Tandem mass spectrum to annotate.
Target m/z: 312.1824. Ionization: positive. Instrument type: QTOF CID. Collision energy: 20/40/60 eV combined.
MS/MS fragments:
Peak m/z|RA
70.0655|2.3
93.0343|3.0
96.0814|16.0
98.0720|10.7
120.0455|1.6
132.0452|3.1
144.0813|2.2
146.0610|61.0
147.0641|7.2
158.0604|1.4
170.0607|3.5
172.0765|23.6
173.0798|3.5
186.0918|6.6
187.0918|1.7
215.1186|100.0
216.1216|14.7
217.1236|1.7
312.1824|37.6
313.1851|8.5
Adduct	[M+H]+
Formula	C17H21N5O
Name	2-{1-[(4,5-dimethyl-4H-1,2,4-triazol-3-yl)methyl]piperidin-3-yl}-1,3-benzoxazole
Smiles	c1(C)nnc(CN2CCCC(c3nc4ccccc4o3)C2)n1C
